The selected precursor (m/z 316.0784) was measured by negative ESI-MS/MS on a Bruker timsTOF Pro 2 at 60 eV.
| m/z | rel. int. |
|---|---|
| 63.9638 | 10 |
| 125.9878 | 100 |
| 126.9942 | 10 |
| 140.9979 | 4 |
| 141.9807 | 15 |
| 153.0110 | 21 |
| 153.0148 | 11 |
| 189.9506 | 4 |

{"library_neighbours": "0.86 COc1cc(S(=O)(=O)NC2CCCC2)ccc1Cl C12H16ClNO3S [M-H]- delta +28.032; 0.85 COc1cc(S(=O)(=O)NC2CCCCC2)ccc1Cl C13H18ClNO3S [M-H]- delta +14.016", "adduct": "[M-H]-", "formula": "C14H20ClNO3S", "smiles": "COc1cc(S(=O)(=O)NC2CCCCCC2)ccc1Cl"}
